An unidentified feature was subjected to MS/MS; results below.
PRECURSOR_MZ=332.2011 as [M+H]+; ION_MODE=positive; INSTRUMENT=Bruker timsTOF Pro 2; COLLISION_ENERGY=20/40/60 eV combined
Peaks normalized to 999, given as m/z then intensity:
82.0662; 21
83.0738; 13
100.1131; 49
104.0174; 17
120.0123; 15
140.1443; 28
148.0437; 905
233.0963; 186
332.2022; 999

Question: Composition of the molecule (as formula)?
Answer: C15H29N3O3S
Question: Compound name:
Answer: 2-(1,1-dioxo-1lambda6-thiomorpholin-4-yl)-N-[2-(4-methylpiperidin-1-yl)propyl]acetamide
Question: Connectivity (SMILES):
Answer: CC1CCN(C(C)CNC(=O)CN2CCS(=O)(=O)CC2)CC1
